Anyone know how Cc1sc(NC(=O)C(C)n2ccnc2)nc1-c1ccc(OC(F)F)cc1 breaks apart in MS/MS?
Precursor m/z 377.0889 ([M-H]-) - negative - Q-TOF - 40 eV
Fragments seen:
high [above 30% of base peak]: 163.063
mid [5-30%]: 228.030 / 255.041 / 377.088
low [below 5%]: 95.026 / 254.033 / 309.051
CCS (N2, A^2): 194.7
